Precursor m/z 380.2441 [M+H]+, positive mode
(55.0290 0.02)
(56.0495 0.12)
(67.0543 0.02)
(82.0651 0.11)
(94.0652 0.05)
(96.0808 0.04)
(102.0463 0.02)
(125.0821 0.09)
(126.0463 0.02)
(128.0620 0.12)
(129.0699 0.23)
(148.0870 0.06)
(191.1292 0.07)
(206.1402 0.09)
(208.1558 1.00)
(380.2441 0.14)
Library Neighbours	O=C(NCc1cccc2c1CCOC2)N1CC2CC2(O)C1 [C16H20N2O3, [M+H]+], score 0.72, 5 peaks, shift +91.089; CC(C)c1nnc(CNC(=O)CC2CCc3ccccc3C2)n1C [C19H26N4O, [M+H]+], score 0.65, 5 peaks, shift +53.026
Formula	C22H29N5O
Fragments	208.1558 C10H18N5+; 206.1402 C10H16N5+; 191.1292 C10H15N4+; 129.0699 C10H9+; 128.0620 C10H8+; 125.0821 C5H9N4+; 82.0651 C5H8N+; 56.0495 C3H6N+
Smiles	O=C(CC1CCc2ccccc2C1)N1CCC(c2nnc3n2CCNC3)CC1
Instrument	Orbitrap ID-X, MSn scans merged into one pseudo-MS2
Collision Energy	stepped or merged NCE 20/40/45/60
